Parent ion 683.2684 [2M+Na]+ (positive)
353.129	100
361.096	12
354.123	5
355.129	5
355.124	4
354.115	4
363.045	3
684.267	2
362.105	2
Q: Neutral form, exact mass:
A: 330.1402
Q: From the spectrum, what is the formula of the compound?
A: C18H22N2O2S
Q: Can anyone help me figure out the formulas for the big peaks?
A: 353.129 C18H22N2NaO2S+
Q: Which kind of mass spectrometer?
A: Bruker timsTOF Pro 2
Q: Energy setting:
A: 20 eV
Q: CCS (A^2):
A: 254.9
